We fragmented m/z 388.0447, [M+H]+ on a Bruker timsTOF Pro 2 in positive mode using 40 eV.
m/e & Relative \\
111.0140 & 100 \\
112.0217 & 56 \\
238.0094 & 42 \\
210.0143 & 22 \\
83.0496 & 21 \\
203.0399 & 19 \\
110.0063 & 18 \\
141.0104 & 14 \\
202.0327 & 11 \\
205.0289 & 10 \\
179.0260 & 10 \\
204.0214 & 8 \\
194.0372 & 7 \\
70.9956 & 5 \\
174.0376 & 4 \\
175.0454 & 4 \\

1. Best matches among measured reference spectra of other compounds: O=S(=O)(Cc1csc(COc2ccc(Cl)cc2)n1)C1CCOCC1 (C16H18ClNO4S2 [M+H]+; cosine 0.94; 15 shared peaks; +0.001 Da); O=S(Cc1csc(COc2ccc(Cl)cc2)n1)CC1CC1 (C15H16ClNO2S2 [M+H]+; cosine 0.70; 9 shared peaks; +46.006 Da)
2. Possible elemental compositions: C13H19ClFNO5S2 (-0.8 ppm), C9H16Cl2N7O4P (-1.1 ppm), C17H5F4N5O2 (-1.3 ppm), C16H18ClNO4S2 (+2.2 ppm), C14H14F5NO2S2 (-3.1 ppm); 185 CHNOPSFCl formulas within 10 ppm
3. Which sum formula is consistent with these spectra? C16H18ClNO4S2
4. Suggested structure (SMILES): O=S(=O)(Cc1csc(COc2ccc(Cl)cc2)n1)CC1CCOC1
